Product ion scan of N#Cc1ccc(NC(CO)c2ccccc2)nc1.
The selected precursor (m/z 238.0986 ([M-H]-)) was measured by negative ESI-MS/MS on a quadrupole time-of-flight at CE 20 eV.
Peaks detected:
208.0878 100 C13H10N3-
103.0292 7 C6H3N2-
181.0771 7 C12H9N2-
CCS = 168.6
